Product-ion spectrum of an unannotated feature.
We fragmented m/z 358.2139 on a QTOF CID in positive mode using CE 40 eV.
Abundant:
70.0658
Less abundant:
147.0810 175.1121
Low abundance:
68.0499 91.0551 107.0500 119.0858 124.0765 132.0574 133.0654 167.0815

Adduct [M+H]+ -> M = 358.2139 - 1.0073 = 357.2066 Da
formula_candidates=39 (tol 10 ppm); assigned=C20H27N3O3; error=+3.9 ppm; rdbe=9
My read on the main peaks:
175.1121 C12H15O+, loss of C8H13N3O2
147.0810 C10H11O+, loss of C10H17N3O2
107.0500 C7H7O+, loss of C13H21N3O2
70.0658 C4H8N+, loss of C16H20N2O3; pyrrolinium (proline/pyrrolidine immonium)
Hence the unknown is CCOc1ccc(C2CCCN2C(=O)NCc2cc(C(C)C)no2)cc1, corresponding to C20H27N3O3.
